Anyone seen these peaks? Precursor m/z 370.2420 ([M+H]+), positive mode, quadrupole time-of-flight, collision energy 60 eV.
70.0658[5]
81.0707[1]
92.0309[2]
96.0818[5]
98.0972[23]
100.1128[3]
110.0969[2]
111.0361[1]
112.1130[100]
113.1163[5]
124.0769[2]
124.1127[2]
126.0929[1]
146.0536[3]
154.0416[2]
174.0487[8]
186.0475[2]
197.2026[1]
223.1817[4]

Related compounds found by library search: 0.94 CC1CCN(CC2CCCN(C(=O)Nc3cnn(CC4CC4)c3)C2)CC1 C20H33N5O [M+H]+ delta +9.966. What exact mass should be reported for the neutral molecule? 369.2340. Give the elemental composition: C18H29F2N5O. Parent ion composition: C18H30F2N5O+. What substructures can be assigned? tertiary amine, urea, piperidine, pyrazole. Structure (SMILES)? CC1CCN(CC2CCCN(C(=O)Nc3cnn(CC(F)F)c3)C2)CC1.
